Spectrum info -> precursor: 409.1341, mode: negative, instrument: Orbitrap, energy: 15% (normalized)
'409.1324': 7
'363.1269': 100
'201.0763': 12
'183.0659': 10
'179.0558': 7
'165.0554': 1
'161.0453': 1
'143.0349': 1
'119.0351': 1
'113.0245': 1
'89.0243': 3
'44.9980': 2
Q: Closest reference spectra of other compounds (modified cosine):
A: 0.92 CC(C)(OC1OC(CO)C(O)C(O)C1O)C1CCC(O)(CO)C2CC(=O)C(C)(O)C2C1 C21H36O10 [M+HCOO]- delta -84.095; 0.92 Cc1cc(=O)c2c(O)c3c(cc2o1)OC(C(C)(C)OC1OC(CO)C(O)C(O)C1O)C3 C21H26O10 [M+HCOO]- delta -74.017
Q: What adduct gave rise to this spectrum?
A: [M+HCOO]-
Q: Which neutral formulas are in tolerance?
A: C20H20N4OS (+0.3 ppm), C15H24O10 (-2.9 ppm), C9H23ClF2N8OS (-3.6 ppm), C18H25N2O2PS (-4.2 ppm); 51 CHNOPSFCl formulas within 5 ppm
Q: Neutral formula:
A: C15H24O10
Q: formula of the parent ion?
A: C16H25O12-
Q: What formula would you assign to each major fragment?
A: 363.1269 C15H23O10-; 201.0763 C9H13O5-; 183.0659 C9H11O4-
Q: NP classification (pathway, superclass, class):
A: Terpenoids / Monoterpenoids / Iridoids monoterpenoids
Q: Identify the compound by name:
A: Harpagide
Q: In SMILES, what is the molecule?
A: CC1(O)CC(O)C2(O)C=COC(OC3OC(CO)C(O)C(O)C3O)C12
Q: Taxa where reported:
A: Scrophularia ningpoensis, Harpagophytum procumbens, Ajuga reptans, Ajuga decumbens and 70 more
